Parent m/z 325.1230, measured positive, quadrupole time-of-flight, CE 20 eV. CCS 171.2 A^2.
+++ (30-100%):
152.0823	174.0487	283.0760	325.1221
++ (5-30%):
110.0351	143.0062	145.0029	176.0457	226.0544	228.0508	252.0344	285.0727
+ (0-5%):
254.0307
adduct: [M+H]+
formula: C15H18ClFN4O
smiles: CC(C)n1nccc1NC(=O)N(C)Cc1c(F)cccc1Cl
name: 1-[(2-chloro-6-fluorophenyl)methyl]-1-methyl-3-[1-(propan-2-yl)-1H-pyrazol-5-yl]urea
